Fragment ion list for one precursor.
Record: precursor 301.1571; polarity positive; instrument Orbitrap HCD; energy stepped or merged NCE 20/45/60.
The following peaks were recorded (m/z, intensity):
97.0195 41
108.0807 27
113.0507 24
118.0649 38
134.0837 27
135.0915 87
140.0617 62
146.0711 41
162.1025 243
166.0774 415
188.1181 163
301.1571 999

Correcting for [M+H]+, the parent compound comes out at 301.1571 - 1.0073 = 300.1498 Da.
Candidate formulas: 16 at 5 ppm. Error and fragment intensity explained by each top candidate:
C15H17FN6 -0.2 ppm, 100%
C8H25N6O2PS +0.3 ppm, 73%
C12H18F2N6O -4.0 ppm, 100%
Tie-break: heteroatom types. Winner C15H17FN6 (-0.2 ppm, RDBE 10); runner-up C12H18F2N6O needs more element kinds.
Fragment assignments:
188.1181 C11H14N3+, loss of C4H4FN3
166.0774 C8H9FN3+, loss of C7H9N3
162.1025 C9H12N3+, loss of C6H6FN3
140.0617 C6H7FN3+, loss of C9H11N3
97.0195 C4H2FN2+, loss of C11H16N4
Suggested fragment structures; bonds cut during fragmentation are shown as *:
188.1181 *CCN(CC*)c1cc(C2CC2)ncn1
166.0774 *CCN(CC*)c1ncncc1F
97.0195 *c1ncncc1F
Final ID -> Fc1cncnc1N1CCN(c2cc(C3CC3)ncn2)CC1 | C15H17FN6
